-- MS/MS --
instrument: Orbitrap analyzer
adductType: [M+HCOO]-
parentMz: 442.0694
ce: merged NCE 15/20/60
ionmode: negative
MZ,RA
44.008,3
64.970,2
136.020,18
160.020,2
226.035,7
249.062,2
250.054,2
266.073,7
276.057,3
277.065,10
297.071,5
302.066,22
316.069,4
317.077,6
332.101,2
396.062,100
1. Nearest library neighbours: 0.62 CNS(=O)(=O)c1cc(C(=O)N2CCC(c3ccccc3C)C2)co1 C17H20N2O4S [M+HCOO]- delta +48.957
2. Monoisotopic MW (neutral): 397.0708
3. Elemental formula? C17H14F3N3O3S
4. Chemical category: Pyrazoles
5. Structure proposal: COc1ccc(-c2cc(C(F)F)nn2-c2ccc(S(N)(=O)=O)cc2)cc1F
6. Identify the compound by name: Deracoxib
